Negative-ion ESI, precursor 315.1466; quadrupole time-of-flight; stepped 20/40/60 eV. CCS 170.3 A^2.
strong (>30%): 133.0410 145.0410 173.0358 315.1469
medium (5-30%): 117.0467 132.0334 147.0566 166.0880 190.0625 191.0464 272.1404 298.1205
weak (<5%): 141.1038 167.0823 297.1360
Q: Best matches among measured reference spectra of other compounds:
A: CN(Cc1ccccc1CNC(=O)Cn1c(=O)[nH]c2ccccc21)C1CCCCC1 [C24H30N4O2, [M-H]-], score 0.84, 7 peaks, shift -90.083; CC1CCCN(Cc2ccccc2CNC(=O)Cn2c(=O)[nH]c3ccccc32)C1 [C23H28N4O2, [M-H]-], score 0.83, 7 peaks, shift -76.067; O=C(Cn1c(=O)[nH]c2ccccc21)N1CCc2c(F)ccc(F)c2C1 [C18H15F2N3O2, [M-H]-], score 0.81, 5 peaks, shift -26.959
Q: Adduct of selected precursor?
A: [M-H]-
Q: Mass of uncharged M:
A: 316.1535
Q: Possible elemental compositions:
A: C16H20N4O3 (+1.1 ppm), C11H20F4N4O2 (+5.2 ppm), C9H25N4O6P (+8.6 ppm); 37 CHNOPSFCl formulas within 10 ppm
Q: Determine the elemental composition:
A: C16H20N4O3
Q: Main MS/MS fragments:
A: 173.0358 C9H5N2O2-; 145.0410 C8H5N2O-; 133.0410 C7H5N2O-
Q: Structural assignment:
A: NC(=O)CN(C(=O)Cn1c(=O)[nH]c2ccccc21)C1CCCC1
Q: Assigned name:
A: N-(carbamoylmethyl)-N-cyclopentyl-2-(2-oxo-2,3-dihydro-1H-1,3-benzodiazol-1-yl)acetamide
